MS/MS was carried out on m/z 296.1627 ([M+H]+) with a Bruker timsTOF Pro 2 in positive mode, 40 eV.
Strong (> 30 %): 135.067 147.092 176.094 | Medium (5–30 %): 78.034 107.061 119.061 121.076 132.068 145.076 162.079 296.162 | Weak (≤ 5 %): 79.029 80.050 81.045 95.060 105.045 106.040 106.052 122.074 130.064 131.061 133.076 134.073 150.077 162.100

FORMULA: C15H17N7
SMILES: Cc1nnc2ccc(N3CCN(c4ccccn4)CC3)nn12
